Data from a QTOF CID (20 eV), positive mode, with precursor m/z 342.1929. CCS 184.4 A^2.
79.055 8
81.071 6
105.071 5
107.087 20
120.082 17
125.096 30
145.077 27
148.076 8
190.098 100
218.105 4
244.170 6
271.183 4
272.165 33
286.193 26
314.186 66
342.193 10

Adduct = [M+H]+
Neutral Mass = 341.1852
Formula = C18H23N5O2
Precursor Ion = C18H24N5O2+
Groups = amide; benzene ring
Smiles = O=C(NC1CCCC2OCCC12)C(Cc1ccccc1)n1cnnn1
